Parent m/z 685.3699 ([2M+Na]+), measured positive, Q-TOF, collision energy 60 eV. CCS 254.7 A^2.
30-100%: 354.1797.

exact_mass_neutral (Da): 331.1896. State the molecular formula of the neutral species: C18H25N3O3. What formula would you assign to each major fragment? 354.1797 C18H25N3NaO3+. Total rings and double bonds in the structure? 8. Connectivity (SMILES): CCOC(=O)c1[nH]c(C2CCN(C(=O)C3CC=CC3)CC2)nc1C. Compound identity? ethyl 2-[1-(cyclopent-3-ene-1-carbonyl)piperidin-4-yl]-4-methyl-1H-imidazole-5-carboxylate.
